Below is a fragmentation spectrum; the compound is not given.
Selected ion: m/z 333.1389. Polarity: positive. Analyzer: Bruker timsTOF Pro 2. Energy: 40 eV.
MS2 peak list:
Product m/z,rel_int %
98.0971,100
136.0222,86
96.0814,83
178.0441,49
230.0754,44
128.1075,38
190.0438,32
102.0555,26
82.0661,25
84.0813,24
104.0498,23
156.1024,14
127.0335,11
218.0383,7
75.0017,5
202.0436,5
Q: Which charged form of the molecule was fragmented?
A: [M+H]+
Q: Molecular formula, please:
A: C16H20N4O2S
Q: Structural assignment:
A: COCC(=O)N1CCC(Nc2nc(-c3ccccc3)ns2)CC1
